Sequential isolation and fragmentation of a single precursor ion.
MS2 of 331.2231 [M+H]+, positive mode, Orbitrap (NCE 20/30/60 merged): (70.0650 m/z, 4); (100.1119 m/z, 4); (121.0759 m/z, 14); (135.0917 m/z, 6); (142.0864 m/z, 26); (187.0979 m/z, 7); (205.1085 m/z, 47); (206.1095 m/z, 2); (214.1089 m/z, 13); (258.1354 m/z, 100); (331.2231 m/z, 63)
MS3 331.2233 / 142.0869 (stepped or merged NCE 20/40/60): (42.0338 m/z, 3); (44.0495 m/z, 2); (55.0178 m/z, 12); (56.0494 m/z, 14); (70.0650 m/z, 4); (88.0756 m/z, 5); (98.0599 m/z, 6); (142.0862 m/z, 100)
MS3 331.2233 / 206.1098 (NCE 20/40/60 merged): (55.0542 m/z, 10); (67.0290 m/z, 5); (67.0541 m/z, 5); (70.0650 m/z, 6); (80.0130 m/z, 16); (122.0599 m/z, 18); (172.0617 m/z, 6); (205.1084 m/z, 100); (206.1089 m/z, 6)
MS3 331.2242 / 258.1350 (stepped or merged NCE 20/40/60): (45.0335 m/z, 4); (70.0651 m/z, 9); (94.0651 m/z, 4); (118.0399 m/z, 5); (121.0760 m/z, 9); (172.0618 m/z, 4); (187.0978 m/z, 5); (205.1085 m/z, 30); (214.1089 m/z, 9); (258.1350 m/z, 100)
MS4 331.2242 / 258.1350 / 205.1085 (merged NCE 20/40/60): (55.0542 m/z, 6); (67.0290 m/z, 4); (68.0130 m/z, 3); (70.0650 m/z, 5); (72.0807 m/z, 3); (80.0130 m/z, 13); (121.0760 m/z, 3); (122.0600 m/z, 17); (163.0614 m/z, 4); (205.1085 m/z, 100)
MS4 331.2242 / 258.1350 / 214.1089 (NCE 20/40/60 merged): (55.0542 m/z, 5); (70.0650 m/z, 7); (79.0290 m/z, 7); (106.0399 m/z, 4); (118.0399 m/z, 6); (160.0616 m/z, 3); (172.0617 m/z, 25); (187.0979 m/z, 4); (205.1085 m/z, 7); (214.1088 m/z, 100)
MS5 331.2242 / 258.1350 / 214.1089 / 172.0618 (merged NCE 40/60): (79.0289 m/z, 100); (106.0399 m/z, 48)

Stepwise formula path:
C17H27N6O+, minus C4H11N gives C13H16N5O+, minus C3H3N gives C10H13N4O+
C17H27N6O+, minus C4H11N gives C13H16N5O+, minus C2H4O gives C11H12N5+, minus C3H6 gives C8H6N5+
Write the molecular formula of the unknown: C17H26N6O. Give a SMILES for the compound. N1(c2cc(C(=O)NCCN(CC)CC)nc3ccnn23)CCCC1. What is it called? N-[2-(DIETHYLAMINO)ETHYL]-7-(PYRROLIDIN-1-YL)PYRAZOLO[1,5-A]PYRIMIDINE-5-CARBOXAMIDE.
